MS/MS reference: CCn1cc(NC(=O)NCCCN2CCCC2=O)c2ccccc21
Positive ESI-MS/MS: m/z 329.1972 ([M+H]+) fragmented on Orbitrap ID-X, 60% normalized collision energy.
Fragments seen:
strong (>30%): 98.060 [C5H8NO+] 126.091 [C7H12NO+] 161.107 [C10H13N2+]
medium (5-30%): 70.065 [C4H8N+] 106.065 [C7H8N+] 132.068 [C8H8N2+] 133.076 [C8H9N2+] 158.047 [C9H6N2O+] 159.055 [C9H7N2O+] 169.097 [C8H13N2O2+] 187.087 [C11H11N2O+]
weak (<5%): 69.033 [C4H5O+] 91.054 95.013 132.044 159.091 [C10H11N2+]
